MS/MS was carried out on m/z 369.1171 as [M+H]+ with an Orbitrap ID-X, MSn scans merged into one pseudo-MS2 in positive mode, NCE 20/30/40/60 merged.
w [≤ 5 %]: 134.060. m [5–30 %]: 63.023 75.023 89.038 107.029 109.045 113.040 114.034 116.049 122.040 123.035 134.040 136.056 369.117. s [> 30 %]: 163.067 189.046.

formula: C19H14F2N4O2
smiles: C=CC(=O)Nc1cc(NC(=O)c2cnn(-c3ccccc3F)c2)ccc1F
